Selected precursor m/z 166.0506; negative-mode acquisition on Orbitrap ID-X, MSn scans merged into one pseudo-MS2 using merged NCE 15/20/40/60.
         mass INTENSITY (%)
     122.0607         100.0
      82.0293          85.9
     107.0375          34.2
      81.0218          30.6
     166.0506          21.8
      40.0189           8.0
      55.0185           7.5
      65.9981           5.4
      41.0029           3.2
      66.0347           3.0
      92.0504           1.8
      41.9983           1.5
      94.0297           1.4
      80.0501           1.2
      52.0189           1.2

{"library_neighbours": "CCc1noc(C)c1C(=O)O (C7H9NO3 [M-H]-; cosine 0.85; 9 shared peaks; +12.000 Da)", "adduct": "[M-H]-", "neutral_mass": "167.0582", "candidate_formulas": "C6H11F2NS (-0.9 ppm), C8H9NO3 (-2.2 ppm)", "formula": "C8H9NO3", "fragments": "122.0607 C7H8NO-; 107.0375 C6H5NO-; 82.0293 C4H4NO-; 81.0218 C4H3NO-; 66.0347 C4H4N-; 65.9981 C3NO-", "groups": "carboxylic acid", "smiles": "Cc1onc(C2CC2)c1C(=O)O", "name": "3-cyclopropyl-5-methyl-1,2-oxazole-4-carboxylic acid"}
